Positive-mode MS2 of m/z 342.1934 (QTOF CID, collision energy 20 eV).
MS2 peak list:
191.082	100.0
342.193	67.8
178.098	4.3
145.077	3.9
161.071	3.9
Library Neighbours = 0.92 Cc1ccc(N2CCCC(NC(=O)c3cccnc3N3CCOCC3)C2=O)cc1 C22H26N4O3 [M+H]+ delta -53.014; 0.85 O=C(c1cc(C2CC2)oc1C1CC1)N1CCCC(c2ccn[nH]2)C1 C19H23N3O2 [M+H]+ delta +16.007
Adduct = [M+NH4]+
Candidate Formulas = C10H22ClFN8O (+2.0 ppm), C9H22FN8O2P (+2.6 ppm), C18H20N4O2 (+2.9 ppm), C13H18F2N8 (-8.3 ppm); 33 CHNOPSFCl formulas within 10 ppm
Formula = C18H20N4O2
Smiles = CC(C)Oc1ccc(C(=O)N(CCC#N)Cc2ccccn2)cn1
